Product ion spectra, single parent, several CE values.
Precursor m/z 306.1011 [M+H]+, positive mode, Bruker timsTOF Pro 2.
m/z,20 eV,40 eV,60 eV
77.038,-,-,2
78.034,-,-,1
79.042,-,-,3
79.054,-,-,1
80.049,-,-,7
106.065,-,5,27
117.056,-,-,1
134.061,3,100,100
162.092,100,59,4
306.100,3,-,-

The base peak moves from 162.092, C10H12NO+, at the lowest energy to 134.061, C8H8NO+, at the highest.
Fragments	162.092 C10H12NO+, 134.061 C8H8NO+, 106.065 C7H8N+
Formula	C15H16ClN3O2
Smiles	O=C(NC1CCCOC1c1ccncc1)c1cc(Cl)c[nH]1
